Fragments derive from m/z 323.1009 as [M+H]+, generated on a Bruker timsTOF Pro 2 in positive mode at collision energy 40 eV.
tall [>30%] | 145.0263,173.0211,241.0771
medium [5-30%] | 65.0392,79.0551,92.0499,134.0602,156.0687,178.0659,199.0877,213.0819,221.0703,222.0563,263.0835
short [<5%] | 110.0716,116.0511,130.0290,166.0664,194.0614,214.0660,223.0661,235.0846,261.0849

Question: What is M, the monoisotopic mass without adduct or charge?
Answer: 322.0929
Question: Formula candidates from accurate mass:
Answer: C16H13F3N2O2 (+2.2 ppm), C9H21F2N2O4PS (+2.6 ppm), C18H14N2O4 (-5.4 ppm); 73 CHNOPSFCl formulas within 10 ppm
Question: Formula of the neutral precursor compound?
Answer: C16H13F3N2O2
Question: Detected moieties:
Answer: amide; benzene ring; trifluoromethyl
Question: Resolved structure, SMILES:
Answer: CC(=O)Nc1cccc(NC(=O)c2ccccc2C(F)(F)F)c1
